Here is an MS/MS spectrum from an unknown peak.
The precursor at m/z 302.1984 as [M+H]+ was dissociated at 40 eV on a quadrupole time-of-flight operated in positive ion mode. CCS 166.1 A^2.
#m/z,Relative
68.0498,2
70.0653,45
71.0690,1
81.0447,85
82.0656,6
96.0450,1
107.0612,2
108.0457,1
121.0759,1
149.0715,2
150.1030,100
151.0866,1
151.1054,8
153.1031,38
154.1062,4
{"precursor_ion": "C16H24N5O+", "diagnostic_ions": "70.0653 = pyrrolinium (proline/pyrrolidine immonium)", "formula": "C16H23N5O", "rdbe": "8", "groups": "tertiary amine, pyridine, pyrrolidine, imidazole", "smiles": "CN(C)Cc1cc(OC2CCN(Cc3c[nH]cn3)C2)ccn1"}
